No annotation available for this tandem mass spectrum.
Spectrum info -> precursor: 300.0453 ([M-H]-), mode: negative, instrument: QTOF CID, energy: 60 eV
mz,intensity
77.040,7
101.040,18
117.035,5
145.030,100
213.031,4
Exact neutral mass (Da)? 301.0521. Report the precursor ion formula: C14H10N3O3S-. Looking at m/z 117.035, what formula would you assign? C8H5O-. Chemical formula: C14H11N3O3S. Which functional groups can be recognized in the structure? amide, benzene ring. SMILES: CCc1nnc(NC(=O)c2cc(=O)c3ccccc3o2)s1.
